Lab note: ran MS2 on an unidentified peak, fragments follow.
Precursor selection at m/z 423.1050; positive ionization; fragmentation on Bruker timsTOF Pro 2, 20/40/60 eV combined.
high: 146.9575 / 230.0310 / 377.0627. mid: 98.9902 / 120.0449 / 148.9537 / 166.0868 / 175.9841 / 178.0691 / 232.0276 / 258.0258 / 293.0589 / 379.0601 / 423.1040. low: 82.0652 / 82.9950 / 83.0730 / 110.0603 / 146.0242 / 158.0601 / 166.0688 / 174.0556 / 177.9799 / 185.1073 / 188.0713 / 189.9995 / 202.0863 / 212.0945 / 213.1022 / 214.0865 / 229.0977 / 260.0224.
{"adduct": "[M+H]+", "formula": "C19H22N2O5S2", "smiles": "C(=O)(Nc1ccccc1C(=O)OCC)C1CCCN(S(=O)(=O)c2cccs2)C1", "name": "ethyl 2-[1-(thiophene-2-sulfonyl)piperidine-3-amido]benzoate"}
